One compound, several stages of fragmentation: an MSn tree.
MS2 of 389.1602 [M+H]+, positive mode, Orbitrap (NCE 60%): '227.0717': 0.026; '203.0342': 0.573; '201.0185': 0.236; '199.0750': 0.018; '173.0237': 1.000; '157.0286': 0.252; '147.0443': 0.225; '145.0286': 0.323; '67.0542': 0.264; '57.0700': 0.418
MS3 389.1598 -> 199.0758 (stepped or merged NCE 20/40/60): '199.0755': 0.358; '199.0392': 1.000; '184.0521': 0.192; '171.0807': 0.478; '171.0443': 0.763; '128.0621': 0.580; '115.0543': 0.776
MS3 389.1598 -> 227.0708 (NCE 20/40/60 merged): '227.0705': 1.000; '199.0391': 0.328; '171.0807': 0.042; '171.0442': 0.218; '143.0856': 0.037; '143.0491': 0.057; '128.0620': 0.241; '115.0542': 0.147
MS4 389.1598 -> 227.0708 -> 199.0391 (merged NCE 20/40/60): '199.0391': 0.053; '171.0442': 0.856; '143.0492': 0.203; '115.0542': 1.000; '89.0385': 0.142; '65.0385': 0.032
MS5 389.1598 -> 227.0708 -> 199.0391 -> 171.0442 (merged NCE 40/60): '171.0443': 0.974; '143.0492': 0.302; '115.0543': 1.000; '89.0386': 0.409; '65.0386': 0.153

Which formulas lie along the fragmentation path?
C21H25O7+ -(C7H14O4)-> C14H11O3+ -(C2H4)-> C12H7O3+ -(CO)-> C11H7O2+
Formula	C21H24O7
Class	Furanocoumarins
Smiles	c1coc2c(OCC(OC(=O)CC(C)C)C(C)(C)O)c3oc(=O)ccc3cc12
Name	Heraclenol 2'-O-isovalerate
